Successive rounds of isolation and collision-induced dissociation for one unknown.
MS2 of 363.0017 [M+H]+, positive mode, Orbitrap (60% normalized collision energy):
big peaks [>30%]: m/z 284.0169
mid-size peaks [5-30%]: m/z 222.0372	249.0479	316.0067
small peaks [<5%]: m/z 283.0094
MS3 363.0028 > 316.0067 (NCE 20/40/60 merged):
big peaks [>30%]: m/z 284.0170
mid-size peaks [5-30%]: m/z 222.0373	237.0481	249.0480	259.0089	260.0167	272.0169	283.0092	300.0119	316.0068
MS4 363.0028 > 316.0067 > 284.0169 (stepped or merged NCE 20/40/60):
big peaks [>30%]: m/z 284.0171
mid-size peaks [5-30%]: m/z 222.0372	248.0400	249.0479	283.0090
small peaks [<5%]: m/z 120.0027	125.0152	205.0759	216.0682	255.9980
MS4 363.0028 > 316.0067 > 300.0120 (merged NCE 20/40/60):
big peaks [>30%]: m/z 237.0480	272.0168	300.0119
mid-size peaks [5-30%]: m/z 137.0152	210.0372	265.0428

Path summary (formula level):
C16H12ClN2O2S2+ -(CH3S)-> C15H9ClN2O2S+ -(O2)-> C15H9ClN2S+
C16H12ClN2O2S2+ -(CH3S)-> C15H9ClN2O2S+ -(O)-> C15H9ClN2OS+
Formula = C16H11ClN2O2S2
Smiles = CS(=O)(=O)c1ccc2c(c1)sc1nc(-c3ccc(Cl)cc3)cn12
